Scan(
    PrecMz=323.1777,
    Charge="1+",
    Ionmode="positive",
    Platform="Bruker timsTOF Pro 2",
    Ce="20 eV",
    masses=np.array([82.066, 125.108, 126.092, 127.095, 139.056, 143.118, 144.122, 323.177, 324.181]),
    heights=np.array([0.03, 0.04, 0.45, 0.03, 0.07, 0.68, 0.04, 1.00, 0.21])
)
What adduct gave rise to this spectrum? [M+H]+
What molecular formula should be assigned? C17H23FN2O3
SMILES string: c1cc(CCC(=O)N2CCC(CC(N)=O)CC2)cc(F)c1OC
